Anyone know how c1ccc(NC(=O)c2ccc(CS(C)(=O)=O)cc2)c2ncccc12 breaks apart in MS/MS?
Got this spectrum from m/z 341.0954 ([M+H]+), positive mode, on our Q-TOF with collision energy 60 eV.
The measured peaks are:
m/z 89.039 (I 31) C7H5+
m/z 90.047 (I 100) C7H6+
m/z 118.042 (I 55) C8H6O+
m/z 128.050 (I 4) C9H6N+
m/z 144.069 (I 3) C9H8N2+
m/z 243.092 (I 8) C17H11N2+
m/z 244.100 (I 11)
